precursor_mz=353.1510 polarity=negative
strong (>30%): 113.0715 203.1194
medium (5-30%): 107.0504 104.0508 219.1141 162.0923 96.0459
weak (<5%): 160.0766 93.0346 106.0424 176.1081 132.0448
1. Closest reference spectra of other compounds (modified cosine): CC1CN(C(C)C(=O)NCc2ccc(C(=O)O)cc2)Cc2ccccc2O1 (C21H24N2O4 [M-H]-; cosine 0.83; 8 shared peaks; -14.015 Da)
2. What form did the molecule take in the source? [M-H]-
3. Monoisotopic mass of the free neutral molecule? 354.1580
4. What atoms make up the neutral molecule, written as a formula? C20H22N2O4
5. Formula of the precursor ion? C20H21N2O4-
6. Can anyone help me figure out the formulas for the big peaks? 203.1194 C12H15N2O-, 113.0715 C5H9N2O-, 107.0504 C7H7O-
7. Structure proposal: CC(C(=O)NCc1ccc(C(=O)O)cc1)N1CCOc2ccccc2C1
8. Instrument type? Bruker timsTOF Pro 2
9. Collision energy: 40 eV
10. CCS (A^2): 188.4
